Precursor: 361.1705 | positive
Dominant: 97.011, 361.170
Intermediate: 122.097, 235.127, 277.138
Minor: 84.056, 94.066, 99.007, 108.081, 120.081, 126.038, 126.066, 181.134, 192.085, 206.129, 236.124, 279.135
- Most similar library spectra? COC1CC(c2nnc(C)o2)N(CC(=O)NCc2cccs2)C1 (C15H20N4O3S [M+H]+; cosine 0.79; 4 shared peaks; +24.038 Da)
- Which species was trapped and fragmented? [M+H]+
- So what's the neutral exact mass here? 360.1620
- Formula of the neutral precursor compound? C18H24N4O2S
- Give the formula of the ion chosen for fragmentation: C18H25N4O2S+
- Main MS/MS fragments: 277.138 C15H21N2OS+, 235.127 C13H19N2S+, 122.097 C8H12N+, 97.011 C5H5S+
- how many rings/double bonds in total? 9
- SMILES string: CC(=O)N(Cc1ccsc1)C1CC12CCN(Cc1noc(C)n1)CC2
- Chemical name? N-{6-[(5-methyl-1,2,4-oxadiazol-3-yl)methyl]-6-azaspiro[2.5]octan-1-yl}-N-[(thiophen-3-yl)methyl]acetamide
- MS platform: Bruker timsTOF Pro 2
- Collision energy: 20/40/60 eV combined
- CCS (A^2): 185.2
